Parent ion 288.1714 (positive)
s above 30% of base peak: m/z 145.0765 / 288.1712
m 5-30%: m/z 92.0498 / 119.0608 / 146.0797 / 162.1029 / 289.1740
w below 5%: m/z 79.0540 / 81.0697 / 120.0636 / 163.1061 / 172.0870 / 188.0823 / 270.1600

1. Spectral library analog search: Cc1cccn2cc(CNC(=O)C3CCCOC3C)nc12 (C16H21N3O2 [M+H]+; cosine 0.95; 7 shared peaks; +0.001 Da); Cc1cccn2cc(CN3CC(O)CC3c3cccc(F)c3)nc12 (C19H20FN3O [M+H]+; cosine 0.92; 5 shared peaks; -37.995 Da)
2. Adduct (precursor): [M+H]+
3. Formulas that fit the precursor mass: C11H24F3N3S (-0.6 ppm), C7H23FN7O2P (+2.2 ppm), C16H21N3O2 (+2.6 ppm), C9H18FN9O (+8.0 ppm); 14 CHNOPSFCl formulas within 10 ppm
4. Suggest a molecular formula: C16H21N3O2
5. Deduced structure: Cc1cccn2cc(CNC(=O)C(C)(O)C3CCC3)nc12
6. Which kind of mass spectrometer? Bruker timsTOF Pro 2
7. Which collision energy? 20/40/60 eV combined
8. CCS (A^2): 168.5
